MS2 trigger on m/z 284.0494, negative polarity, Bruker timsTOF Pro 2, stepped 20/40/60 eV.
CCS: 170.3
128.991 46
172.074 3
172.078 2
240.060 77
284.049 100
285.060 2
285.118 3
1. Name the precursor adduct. [M-H]-
2. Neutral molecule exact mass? 285.0568
3. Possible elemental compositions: C13H13ClFNO3 (-0.4 ppm), C6H13ClFN7OS (-2.8 ppm), C7H14ClFN5O2P (+3.2 ppm), C11H12ClF4NO (+8.1 ppm); 41 CHNOPSFCl formulas within 10 ppm
4. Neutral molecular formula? C13H13ClFNO3
5. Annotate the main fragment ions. 240.060 C12H12ClFNO-; 128.991 C6H3ClF-
6. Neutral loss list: CO2 (carbon dioxide) to 240.060
7. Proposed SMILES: O=C(O)C1CCCN(C(=O)c2cccc(F)c2Cl)C1
